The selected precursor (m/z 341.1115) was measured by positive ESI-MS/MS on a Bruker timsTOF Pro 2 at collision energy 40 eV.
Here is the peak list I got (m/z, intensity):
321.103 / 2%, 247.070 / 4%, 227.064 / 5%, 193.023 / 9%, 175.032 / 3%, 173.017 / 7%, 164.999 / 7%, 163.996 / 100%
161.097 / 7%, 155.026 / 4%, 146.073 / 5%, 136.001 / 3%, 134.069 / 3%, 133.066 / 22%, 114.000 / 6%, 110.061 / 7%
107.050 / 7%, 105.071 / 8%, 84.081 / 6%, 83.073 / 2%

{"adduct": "[M+H]+", "neutral_mass": "340.1035", "fragments": "193.023 C6H4F3N2O2+; 163.996 C5HF3NO2+; 84.081 C5H10N+", "diagnostic_ions": "84.081 = tetrahydropyridinium (piperidine type)", "formula": "C16H15F3N2O3", "smiles": "O=C(c1ncoc1C(F)(F)F)N1CCC(c2ccc(O)cc2)CC1"}
